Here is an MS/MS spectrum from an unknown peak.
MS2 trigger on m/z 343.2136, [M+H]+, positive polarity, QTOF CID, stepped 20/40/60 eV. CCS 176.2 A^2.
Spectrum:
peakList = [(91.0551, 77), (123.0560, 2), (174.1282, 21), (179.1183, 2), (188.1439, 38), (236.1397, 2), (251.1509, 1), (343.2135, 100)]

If [M+H]+ is correct, the neutral compound is 343.2136 - 1.0073 = 342.2063 Da.
Of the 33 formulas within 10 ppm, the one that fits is C19H26N4O2 (+2.2 ppm, RDBE 9).
Annotated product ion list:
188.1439 C13H18N+, loss of C6H9N3O2
174.1282 C12H16N+, loss of C7H11N3O2
91.0551 C7H7+, loss of C12H20N4O2; benzyl/tropylium
Explained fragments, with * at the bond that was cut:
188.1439 *CC1CCCCN1Cc1ccccc1
174.1282 *C1CCCCN1Cc1ccccc1
91.0551 *Cc1ccccc1
The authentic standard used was 6-({[(2R)-1-benzylpiperidin-2-yl]methyl}(methyl)amino)-3-methyl-1,2,3,4-tetrahydropyrimidine-2,4-dione, C19H26N4O2, SMILES CN(CC1CCCCN1Cc1ccccc1)c1cc(=O)n(C)c(=O)[nH]1.
